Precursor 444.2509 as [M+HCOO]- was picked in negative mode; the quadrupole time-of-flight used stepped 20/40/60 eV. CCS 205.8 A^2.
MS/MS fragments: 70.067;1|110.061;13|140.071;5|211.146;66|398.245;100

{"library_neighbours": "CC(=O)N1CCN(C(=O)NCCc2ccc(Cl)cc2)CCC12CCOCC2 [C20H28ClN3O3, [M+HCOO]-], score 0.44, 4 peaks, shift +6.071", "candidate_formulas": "C23H33N3O3 (+1.3 ppm), C15H38ClN7OS (-5.0 ppm), C19H39ClFNO4 (-6.2 ppm), C17H38ClN3O5 (+6.8 ppm); 44 CHNOPSFCl formulas within 10 ppm", "formula": "C23H33N3O3", "groups": "amide; urea; benzene ring", "smiles": "C(C)(=O)N1CCN(C(=O)NC(c2ccccc2)C2CCC2)CCC12CCOCC2"}
